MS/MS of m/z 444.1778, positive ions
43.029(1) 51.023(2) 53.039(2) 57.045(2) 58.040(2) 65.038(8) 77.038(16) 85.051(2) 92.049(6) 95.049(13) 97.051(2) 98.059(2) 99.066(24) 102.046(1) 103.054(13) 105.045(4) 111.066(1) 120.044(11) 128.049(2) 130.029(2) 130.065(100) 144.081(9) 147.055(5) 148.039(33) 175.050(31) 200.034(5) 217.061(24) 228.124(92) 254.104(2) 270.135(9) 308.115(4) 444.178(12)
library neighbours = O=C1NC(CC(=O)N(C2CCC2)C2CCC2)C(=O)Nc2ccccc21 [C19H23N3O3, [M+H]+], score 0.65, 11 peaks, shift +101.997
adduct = [M+H]+
formula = C23H21N7O3
diagnostic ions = 130.065 = indolylmethyl (quinolinium), 77.038 = phenyl
class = Benzodiazepines
groups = amide, lactam, benzene ring, indole
smiles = O=C(CC1NC(=O)c2ccccc2NC1=O)Nc1n[nH]c(CCc2c[nH]c3ccccc23)n1
instrument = Orbitrap ID-X, MSn scans merged into one pseudo-MS2
collision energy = stepped or merged NCE 20/30/40/60
